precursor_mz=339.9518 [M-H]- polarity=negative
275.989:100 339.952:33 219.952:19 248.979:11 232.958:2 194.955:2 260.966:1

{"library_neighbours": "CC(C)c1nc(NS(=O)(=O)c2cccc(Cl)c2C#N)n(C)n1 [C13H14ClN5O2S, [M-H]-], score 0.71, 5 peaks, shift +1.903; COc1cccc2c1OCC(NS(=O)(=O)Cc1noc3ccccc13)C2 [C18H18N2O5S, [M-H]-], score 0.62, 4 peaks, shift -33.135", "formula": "C10H8BrN5O2S", "rdbe": "9", "smiles": "Cn1ncnc1NS(=O)(=O)c1cccc(Br)c1C#N", "instrument": "Bruker timsTOF Pro 2", "collision_energy": "20 eV", "ccs": "171.0"}
